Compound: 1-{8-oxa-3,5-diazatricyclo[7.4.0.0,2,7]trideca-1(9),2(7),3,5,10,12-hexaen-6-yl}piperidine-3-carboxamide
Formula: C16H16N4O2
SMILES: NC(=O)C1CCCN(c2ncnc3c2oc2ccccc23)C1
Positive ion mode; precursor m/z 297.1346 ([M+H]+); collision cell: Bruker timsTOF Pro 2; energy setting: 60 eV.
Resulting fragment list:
mz:103.0420, int:0.08 / mz:104.0499, int:0.08 / mz:116.0499, int:0.13 / mz:132.0448, int:0.21 / mz:144.0450, int:0.18 / mz:158.0493, int:0.14 / mz:159.0554, int:0.15 / mz:169.0406, int:0.35, ann:C10H5N2O+ / mz:170.0485, int:0.61, ann:C10H6N2O+ / mz:171.0556, int:0.46, ann:C10H7N2O+ / mz:184.0640, int:0.14 / mz:186.0672, int:0.34, ann:C10H8N3O+ / mz:187.0541, int:0.18 / mz:197.0723, int:0.15, ann:C12H9N2O+ / mz:198.0670, int:1.00, ann:C11H8N3O+ / mz:210.0671, int:0.07, ann:C12H8N3O+ / mz:212.0828, int:0.13, ann:C12H10N3O+ / mz:224.0828, int:0.39, ann:C13H10N3O+ / mz:252.1135, int:0.07, ann:C15H14N3O+
